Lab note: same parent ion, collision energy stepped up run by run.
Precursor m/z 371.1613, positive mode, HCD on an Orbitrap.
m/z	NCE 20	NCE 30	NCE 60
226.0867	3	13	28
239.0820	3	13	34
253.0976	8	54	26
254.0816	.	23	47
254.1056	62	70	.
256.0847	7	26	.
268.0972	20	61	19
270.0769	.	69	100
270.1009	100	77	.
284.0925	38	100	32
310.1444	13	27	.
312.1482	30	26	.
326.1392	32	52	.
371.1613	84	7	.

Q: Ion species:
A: [M+H]+
Q: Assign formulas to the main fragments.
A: 326.1392 C19H20NO4+; 312.1482 C18H20N2O3+; 310.1444 C19H20NO3+; 284.0925 C16H14NO4+; 270.1009 C15H14N2O3+; 268.0972 C16H14NO3+; 256.0847 C14H12N2O3+; 254.1056 C15H14N2O2+
Q: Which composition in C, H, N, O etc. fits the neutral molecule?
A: C20H22N2O5
Q: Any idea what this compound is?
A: Dehydronitrosonisoldipine
Q: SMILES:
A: COC(=O)c1c(C)nc(C)c(C(=O)OCC(C)C)c1-c1ccccc1N=O
